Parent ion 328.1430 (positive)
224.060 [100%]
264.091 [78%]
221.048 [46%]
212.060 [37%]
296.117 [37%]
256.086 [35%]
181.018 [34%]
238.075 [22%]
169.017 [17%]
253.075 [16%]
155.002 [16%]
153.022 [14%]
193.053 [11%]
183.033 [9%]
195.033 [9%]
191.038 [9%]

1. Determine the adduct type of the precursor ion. [M+H]+
2. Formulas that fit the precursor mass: C11H23F2N5S2 (-1.7 ppm), C15H22ClN3O3 (+2.3 ppm), C13H21N5O3S (-2.4 ppm), C11H15F2N9O (-3.2 ppm), C12H26ClN3O3S (-8.0 ppm); 43 CHNOPSFCl formulas within 10 ppm
3. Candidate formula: C15H22ClN3O3
4. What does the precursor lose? CH4O (methanol) to 296.117
5. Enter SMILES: COCC1CC(OC)CN1c1ncc(C(=O)N(C)C)cc1Cl
6. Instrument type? Bruker timsTOF Pro 2
7. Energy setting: 40 eV
8. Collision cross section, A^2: 176.7
